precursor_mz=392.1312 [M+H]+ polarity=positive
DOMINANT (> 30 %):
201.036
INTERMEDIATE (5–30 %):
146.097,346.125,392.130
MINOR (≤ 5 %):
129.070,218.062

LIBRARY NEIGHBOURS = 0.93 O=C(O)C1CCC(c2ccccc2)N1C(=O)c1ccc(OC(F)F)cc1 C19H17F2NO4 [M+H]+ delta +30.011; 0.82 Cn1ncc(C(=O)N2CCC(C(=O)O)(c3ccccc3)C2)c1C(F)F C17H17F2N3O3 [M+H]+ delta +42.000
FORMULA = C20H19F2NO5
FRAGMENTS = 346.125 C19H18F2NO3+; 201.036 C9H7F2O3+
SMILES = COc1cc(C(=O)N2C(C(=O)O)CCC2c2ccccc2)ccc1OC(F)F
INSTRUMENT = Bruker timsTOF Pro 2
COLLISION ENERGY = 20 eV
CCS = 183.3
